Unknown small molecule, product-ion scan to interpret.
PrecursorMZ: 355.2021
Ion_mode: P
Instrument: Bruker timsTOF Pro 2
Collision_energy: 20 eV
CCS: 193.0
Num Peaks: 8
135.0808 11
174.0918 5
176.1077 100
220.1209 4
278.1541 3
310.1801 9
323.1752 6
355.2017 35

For [M+H]+ the neutral molecule weighs 355.2021 - 1.0073 = 354.1948.
A 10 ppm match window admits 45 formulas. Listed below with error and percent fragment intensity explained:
C21H26N2O3 +1.4 ppm, 100%
C18H27FN2O4 -1.9 ppm, 100%
C16H27ClN6O +3.8 ppm, 100%
Fragment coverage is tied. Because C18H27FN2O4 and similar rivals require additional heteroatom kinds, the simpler C21H26N2O3 is chosen (+1.4 ppm; RDBE 10).
Explained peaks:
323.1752 C20H23N2O2+, loss of methanol (CH4O)
220.1209 C12H16N2O2+, loss of C9H11O
176.1077 C11H14NO+, loss of C10H13NO2
174.0918 C11H12NO+, loss of C10H15NO2
135.0808 C9H11O+, loss of C12H16N2O2
Pieces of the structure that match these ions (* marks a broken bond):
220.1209 *NC(=O)CNc1c(OC)ccc2c1CCC2
176.1077 *CNc1c(OC)ccc2c1CCC2
174.0918 *CNc1c(OC)ccc2c1CCC2
135.0808 *Cc1ccc(COC)cc1
Pretty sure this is 2-[(5-methoxy-2,3-dihydro-1H-inden-4-yl)amino]-N-{[4-(methoxymethyl)phenyl]methyl}acetamide, C21H26N2O3, SMILES COCc1ccc(CNC(=O)CNc2c(OC)ccc3c2CCC3)cc1.
